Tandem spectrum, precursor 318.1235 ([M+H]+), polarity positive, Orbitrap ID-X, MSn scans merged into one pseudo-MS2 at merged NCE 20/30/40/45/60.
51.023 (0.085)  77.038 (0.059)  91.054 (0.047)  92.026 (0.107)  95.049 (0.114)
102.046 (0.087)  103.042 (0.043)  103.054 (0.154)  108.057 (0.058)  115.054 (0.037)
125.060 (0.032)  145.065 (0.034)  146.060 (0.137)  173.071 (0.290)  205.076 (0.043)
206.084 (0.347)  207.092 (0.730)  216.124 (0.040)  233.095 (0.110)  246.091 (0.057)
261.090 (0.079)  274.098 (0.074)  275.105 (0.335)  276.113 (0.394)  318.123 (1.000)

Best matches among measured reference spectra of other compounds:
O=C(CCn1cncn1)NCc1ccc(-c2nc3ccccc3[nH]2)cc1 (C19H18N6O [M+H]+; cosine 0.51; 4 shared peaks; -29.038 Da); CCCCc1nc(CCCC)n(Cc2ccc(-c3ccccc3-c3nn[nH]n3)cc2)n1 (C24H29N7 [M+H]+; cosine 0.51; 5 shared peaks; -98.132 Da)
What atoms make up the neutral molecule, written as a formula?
C19H15N3O2
Structure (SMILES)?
COc1cccc(-c2cc3nc(-c4ccccc4)cc(=O)n3[nH]2)c1
